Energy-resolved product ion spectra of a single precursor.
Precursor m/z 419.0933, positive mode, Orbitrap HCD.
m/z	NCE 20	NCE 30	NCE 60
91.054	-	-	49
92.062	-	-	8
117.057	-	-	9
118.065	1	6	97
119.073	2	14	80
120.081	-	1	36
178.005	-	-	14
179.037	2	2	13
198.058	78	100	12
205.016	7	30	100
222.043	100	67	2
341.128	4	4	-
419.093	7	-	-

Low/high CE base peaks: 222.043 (C10H9ClN3O+) / 205.016 (C10H6ClN2O+).
- How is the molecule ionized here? [M+H]+
- Assign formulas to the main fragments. 222.043 C10H9ClN3O+; 205.016 C10H6ClN2O+; 198.058 C9H12NO2S+; 179.037 C9H8ClN2+; 120.081 C8H10N+; 119.073 C8H9N+; 118.065 C8H8N+; 91.054 C7H7+
- what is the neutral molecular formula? C19H19ClN4O3S
- Tentative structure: c1(-c2ccc(Cl)cc2)[nH]ncc1C(=O)NC(C)c1cccc(NS(C)(=O)=O)c1
